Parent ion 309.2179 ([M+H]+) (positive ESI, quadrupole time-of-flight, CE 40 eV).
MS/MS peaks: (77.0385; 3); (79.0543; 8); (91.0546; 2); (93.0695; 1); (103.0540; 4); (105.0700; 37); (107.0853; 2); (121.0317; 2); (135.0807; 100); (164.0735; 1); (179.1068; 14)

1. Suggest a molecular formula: C17H28N2O3
2. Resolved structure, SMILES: CCOCc1cc(CN(C)CC2CC(O)CN2)ccc1OC
3. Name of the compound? (3R,5S)-5-[({[3-(ethoxymethyl)-4-methoxyphenyl]methyl}(methyl)amino)methyl]pyrrolidin-3-ol
